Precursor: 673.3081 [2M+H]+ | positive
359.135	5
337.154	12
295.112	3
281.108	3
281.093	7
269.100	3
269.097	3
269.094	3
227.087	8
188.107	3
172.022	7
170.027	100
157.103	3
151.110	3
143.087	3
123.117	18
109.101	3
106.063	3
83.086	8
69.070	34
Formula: C17H24N2O3S
Groups: amide, sulfonamide, benzene ring
Smiles: CC(C)=CC1C(C(=O)NCc2cccc(S(N)(=O)=O)c2)C1(C)C
Instrument: Bruker timsTOF Pro 2
Collision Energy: 60 eV
Ccs: 250.5
